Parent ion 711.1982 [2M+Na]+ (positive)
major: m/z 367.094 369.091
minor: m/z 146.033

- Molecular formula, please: C17H17ClN4O2
- Suggested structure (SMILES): c1(C2CCCC2NC(=O)c2nccnc2C(N)=O)ccc(Cl)cc1
- MS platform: Bruker timsTOF Pro 2
- Which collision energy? 60 eV
- CCS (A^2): 253.3
